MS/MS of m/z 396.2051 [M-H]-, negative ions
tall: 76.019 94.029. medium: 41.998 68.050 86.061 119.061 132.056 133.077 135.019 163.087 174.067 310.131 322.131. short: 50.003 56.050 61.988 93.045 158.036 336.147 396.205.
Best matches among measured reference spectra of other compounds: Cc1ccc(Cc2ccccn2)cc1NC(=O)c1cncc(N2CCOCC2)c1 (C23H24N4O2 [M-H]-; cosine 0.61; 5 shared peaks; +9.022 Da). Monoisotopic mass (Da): 397.2114. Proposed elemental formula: C21H27N5O3. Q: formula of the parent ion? C21H26N5O3-. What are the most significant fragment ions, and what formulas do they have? 322.131 C17H16N5O2-; 310.131 C16H16N5O2-; 133.077 C8H9N2-; 76.019 C5H2N-; 41.998 CNO-. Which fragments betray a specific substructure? 41.998 = cyanate. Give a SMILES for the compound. CC1CN(c2ccc(NC(=O)c3ccc(N4CCOCC4)nc3)cn2)CC(C)O1. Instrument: Orbitrap ID-X. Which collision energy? 60% (normalized).
